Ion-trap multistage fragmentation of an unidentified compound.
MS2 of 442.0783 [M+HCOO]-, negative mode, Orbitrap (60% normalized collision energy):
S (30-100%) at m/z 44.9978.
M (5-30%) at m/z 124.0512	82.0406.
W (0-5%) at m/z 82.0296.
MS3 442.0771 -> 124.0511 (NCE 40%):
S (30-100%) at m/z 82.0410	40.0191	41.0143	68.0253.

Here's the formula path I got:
C19H16ClF3N3O4- -(C14H10ClF3O3)-> C5H6N3O-
Neutral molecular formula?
C18H15ClF3N3O2
Name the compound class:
Benzene and substituted derivatives / Diphenylethers
Please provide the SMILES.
CC(O)(Cn1cncn1)c1ccc(Oc2ccc(Cl)cc2)cc1C(F)(F)F
Substance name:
Mefentrifluconazole
